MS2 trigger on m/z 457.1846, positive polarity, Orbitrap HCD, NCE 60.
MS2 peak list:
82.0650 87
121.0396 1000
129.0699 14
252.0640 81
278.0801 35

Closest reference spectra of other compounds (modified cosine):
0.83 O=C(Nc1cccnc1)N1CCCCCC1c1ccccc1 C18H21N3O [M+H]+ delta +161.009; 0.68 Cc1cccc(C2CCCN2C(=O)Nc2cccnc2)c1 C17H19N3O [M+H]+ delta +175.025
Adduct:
[M+H]+
Q: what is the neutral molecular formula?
C24H23F3N4O2
Report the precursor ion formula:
C24H24F3N4O2+
Annotate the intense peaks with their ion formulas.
252.0640 C13H9F3NO+; 121.0396 C6H5N2O+; 82.0650 C5H8N+
What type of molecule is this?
Benzylpiperidines
Suggested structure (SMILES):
O=C(Nc1cccnc1)N1CCC(Cc2cccc(Oc3ccc(C(F)(F)F)cn3)c2)CC1
